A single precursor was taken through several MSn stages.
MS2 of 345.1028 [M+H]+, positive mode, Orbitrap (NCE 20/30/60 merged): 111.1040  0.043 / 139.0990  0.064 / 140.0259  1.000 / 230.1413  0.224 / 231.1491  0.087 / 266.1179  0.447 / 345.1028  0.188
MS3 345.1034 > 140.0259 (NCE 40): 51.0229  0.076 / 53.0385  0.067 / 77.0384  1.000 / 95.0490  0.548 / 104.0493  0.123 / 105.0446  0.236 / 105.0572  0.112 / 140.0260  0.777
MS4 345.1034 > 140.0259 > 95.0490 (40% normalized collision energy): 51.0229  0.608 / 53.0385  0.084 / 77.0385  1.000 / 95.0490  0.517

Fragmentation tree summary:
C15H22ClN2O3S+ -(C8H15NO3S)-> C7H7ClN+
FORMULA: C15H21ClN2O3S
SMILES: CC1CCN(C(=O)CN(c2ccccc2Cl)S(C)(=O)=O)CC1
